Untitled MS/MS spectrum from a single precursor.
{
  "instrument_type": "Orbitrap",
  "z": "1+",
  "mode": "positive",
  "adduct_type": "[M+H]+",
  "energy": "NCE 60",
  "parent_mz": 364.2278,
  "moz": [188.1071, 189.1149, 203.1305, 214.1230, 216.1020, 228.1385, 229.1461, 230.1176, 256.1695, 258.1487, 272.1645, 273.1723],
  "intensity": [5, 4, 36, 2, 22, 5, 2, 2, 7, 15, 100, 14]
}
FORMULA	C24H29NO2
SMILES	CC1(C)CC(=O)C2=C(C1)NC1=C(C(=O)CC(C)(C)C1)C2Cc1ccccc1
